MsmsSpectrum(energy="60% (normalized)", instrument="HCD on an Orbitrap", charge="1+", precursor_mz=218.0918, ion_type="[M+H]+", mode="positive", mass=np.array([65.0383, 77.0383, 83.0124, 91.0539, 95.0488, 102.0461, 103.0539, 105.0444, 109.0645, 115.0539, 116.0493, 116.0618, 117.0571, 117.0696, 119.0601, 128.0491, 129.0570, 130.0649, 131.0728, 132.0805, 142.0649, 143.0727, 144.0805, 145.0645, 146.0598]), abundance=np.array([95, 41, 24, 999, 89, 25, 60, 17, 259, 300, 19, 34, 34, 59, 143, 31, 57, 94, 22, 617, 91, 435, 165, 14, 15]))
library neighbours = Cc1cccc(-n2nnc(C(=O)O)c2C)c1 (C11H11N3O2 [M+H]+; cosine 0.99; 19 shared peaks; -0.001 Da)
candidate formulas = C8H15ClF3N (+0.1 ppm), C11H11N3O2 (-2.8 ppm), C6H11F4N3O (+3.2 ppm); 4 CHNOPSFCl formulas within 5 ppm
formula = C11H11N3O2
fragments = 91.0539 C7H7+; 77.0383 C6H5+
smiles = Cc1ccc(-n2nnc(C(=O)O)c2C)cc1
